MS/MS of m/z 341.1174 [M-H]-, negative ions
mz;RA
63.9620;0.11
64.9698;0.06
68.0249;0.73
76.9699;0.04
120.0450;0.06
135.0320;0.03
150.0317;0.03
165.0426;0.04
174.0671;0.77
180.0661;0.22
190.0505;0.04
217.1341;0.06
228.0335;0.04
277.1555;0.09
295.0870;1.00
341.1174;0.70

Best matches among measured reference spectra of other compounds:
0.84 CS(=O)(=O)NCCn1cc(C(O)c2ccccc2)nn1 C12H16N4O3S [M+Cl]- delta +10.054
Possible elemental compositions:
C15H22N2O5S (-0.8 ppm), C8H17ClF2N10O (+1.0 ppm), C16H15FN6O2 (+1.8 ppm); 37 CHNOPSFCl formulas within 5 ppm
Formula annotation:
C15H22N2O5S
Precursor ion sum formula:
C15H21N2O5S-
Major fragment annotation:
295.0870 C14H17NO4S-, 228.0335 C9H10NO4S-, 150.0317 C8H6O3-, 76.9699 CHO2S-, 64.9698 HO2S-, 63.9620 O2S-
Output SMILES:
COC(=O)c1ccc(S(=O)(=O)NC2CCCNC2C)cc1OC
Instrument:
Orbitrap ID-X
Which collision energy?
NCE 20/45/60 merged
